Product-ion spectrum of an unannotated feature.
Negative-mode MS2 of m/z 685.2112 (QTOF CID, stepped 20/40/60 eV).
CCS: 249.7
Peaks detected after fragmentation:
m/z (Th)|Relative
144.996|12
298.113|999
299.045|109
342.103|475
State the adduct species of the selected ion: [2M-H]-. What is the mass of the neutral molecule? 343.1090. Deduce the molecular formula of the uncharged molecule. C15H21NO6S. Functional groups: carboxylic acid, methoxy, sulfonamide, furan. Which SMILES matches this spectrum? COCC1(C2CCC2)CN(S(=O)(=O)c2cc(C(=O)O)oc2C)C1.
